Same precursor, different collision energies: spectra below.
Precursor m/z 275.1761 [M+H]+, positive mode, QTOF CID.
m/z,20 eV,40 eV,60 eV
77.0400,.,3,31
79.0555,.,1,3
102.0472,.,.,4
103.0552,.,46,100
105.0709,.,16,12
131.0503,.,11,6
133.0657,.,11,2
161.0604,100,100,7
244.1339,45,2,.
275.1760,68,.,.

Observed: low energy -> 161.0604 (C10H9O2+) base peak; high energy -> 103.0552 (C8H7+) base peak.
1. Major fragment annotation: 244.1339 C15H18NO2+; 161.0604 C10H9O2+; 133.0657 C9H9O+; 131.0503 C9H7O+; 105.0709 C8H9+; 103.0552 C8H7+; 77.0400 C6H5+
2. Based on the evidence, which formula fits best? C16H22N2O2
3. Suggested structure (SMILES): CNC1CCCN(C(=O)c2cccc3c2CCOC3)C1
4. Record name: 1-(3,4-dihydro-1H-2-benzopyran-5-carbonyl)-N-methylpiperidin-3-amine
